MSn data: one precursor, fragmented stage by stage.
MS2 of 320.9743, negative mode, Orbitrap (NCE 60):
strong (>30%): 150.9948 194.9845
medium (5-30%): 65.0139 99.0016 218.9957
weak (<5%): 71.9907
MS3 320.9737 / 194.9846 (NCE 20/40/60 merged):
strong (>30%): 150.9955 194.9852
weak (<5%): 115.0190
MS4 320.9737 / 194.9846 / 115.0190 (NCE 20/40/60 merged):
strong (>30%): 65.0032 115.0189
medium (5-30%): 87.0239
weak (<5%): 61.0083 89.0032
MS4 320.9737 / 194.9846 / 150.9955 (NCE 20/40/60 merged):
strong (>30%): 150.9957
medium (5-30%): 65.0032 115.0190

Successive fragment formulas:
C13H6ClN2O4S-, minus C4H2N2OS gives C9H4ClO3-, minus CHClO2 gives C8H3O-
C13H6ClN2O4S-, minus C4H2N2OS gives C9H4ClO3-, minus CO2 gives C8H4ClO-
1. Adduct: [M-H]-
2. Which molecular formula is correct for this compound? C13H7ClN2O4S
3. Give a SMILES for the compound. O=C(Nc1nccs1)c1c(O)c2cc(Cl)ccc2oc1=O
